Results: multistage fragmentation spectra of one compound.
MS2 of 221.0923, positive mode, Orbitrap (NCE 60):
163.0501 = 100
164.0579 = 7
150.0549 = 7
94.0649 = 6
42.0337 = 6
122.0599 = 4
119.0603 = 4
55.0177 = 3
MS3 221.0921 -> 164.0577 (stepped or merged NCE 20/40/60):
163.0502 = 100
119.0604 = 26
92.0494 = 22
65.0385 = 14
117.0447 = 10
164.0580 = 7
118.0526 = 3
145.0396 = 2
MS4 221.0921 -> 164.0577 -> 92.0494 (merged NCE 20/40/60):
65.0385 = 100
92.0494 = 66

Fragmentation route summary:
C11H13N2O3+ -(C3H5O)-> C8H8N2O2+ -(C2H2NO2)-> C6H6N+
{"adduct": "[M+H]+", "formula": "C11H12N2O3", "smiles": "c1c(C(=O)O)ccc2c1NC(=O)CCN2C", "name": "1-methyl-4-oxo-2,3,4,5-tetrahydro-1H-1,5-benzodiazepine-7-carboxylic acid"}
